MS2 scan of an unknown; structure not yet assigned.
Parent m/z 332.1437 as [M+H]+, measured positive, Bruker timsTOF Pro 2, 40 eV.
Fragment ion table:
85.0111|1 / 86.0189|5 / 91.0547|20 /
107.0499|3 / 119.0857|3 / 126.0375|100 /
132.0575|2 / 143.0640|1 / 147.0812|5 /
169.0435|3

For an [M+H]+ ion, the uncharged species has mass 332.1437 - 1.0073 = 331.1364 Da.
Formula: C17H21N3O2S, +2.9 ppm, RDBE 9 (one of 53 candidates at 10 ppm).
With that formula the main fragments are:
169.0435 C7H9N2OS+, loss of C10H13NO
147.0812 C10H11O+, loss of C7H11N3OS
126.0375 C6H8NS+, loss of C11H14N2O2
91.0547 C7H7+, loss of C10H15N3O2S; benzyl/tropylium
Pretty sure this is C=CCOc1ccccc1CNC(=O)NCc1nc(C)c(C)s1 - formula checks out as C17H21N3O2S.
